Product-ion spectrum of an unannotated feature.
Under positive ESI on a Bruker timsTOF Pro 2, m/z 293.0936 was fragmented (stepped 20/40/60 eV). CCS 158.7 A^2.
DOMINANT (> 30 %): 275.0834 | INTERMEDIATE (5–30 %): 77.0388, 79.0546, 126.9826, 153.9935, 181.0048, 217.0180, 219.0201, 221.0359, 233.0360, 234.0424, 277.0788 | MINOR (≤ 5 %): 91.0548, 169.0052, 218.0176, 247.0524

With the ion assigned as [M+H]+, the free molecule has mass 293.0936 - 1.0073 = 292.0863.
Taking C12H15F3N2OS from the 49 candidates at 10 ppm (+2.1 ppm error, RDBE 5).
Explained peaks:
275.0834 C12H14F3N2S+, loss of water (H2O)
233.0360 C9H8F3N2S+, loss of C3H8O
181.0048 C5H4F3N2S+, loss of C7H12O
153.9935 C4H3F3NS+, loss of C8H13NO
79.0546 C6H7+, loss of C6H9F3N2OS
Explained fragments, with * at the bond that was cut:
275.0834 *C1(C2CC2)CCCN(c2ncc(C(F)(F)F)s2)C1
233.0360 *C1(*)CCCN(c2ncc(C(F)(F)F)s2)C1
153.9935 *c1ncc(C(F)(F)F)s1
The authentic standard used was 3-cyclopropyl-1-[5-(trifluoromethyl)-1,3-thiazol-2-yl]piperidin-3-ol, C12H15F3N2OS, SMILES FC(F)(F)c1cnc(N2CCCC(O)(C3CC3)C2)s1.
Any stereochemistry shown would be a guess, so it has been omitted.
